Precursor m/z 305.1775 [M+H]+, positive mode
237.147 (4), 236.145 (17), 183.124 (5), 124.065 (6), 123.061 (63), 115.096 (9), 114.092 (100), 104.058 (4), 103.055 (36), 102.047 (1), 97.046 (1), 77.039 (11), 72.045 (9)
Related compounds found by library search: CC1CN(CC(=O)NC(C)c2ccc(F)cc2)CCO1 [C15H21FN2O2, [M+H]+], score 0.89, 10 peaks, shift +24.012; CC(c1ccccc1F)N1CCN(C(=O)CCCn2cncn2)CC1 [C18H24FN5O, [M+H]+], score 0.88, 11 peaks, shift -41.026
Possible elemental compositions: C16H21FN4O (+0.9 ppm), C13H22F2N4O2 (-2.8 ppm), C14H26FN2O2P (-4.5 ppm), C19H20N4 (+4.7 ppm), C15H25FO5 (+5.3 ppm); 18 CHNOPSFCl formulas within 10 ppm
Provide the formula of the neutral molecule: C16H21FN4O
Parent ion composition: C16H22FN4O+
Write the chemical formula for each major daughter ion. 236.145 C14H19FNO+; 183.124 C8H15N4O+; 123.061 C8H8F+; 114.092 C6H12NO+; 77.039 C6H5+; 72.045 C3H6NO+
Which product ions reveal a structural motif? 77.039 = phenyl
What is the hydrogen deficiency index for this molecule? 8
What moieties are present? amide, benzene ring, aryl fluoride
Output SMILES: CCN(C(=O)CCCn1cncn1)C(C)c1ccc(F)cc1
Compound: N-ethyl-N-[1-(4-fluorophenyl)ethyl]-4-(1H-1,2,4-triazol-1-yl)butanamide
Which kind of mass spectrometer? Bruker timsTOF Pro 2
Collision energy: stepped 20/40/60 eV
CCS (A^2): 170.5
